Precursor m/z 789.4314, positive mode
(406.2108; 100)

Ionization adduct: [2M+Na]+. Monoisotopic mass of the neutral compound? 383.2209. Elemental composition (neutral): C22H29N3O3. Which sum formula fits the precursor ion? C44H58N6NaO6+. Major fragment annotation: 406.2108 C22H29N3NaO3+. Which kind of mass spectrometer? Bruker timsTOF Pro 2. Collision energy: 20 eV. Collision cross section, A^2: 276.4.
